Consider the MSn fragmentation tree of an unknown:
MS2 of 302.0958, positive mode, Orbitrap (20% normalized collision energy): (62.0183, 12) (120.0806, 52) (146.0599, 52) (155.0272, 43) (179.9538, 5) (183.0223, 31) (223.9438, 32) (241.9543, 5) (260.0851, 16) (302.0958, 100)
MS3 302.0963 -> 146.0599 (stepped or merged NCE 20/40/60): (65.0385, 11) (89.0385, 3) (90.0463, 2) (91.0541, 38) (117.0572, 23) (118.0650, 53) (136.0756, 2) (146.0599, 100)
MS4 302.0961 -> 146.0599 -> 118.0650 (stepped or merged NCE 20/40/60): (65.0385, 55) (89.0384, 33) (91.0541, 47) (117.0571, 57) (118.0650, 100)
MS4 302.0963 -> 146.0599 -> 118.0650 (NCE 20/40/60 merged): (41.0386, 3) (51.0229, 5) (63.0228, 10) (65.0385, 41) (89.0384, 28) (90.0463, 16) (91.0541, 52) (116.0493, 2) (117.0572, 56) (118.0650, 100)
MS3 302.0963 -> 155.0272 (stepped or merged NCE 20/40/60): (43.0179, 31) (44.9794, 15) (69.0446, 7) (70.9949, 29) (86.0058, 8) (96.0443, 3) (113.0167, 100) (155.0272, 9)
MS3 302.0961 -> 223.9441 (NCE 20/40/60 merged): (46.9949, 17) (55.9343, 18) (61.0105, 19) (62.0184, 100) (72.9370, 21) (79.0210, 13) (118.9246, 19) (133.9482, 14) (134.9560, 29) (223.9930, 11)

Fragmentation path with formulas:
C15H16N3O2S+ -(C6H8N2OS)-> C9H8NO+ -(CO)-> C8H8N+
C15H16N3O2S+ -(C6H8N2OS)-> C9H8NO+ -(CO)-> C8H8N+
C15H16N3O2S+ -(C9H9NO)-> C6H7N2OS+
Name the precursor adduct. [M+H]+
What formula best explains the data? C15H15N3O2S
Give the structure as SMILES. CC(=O)Nc1nc(CC(=O)N2CCc3ccccc32)cs1
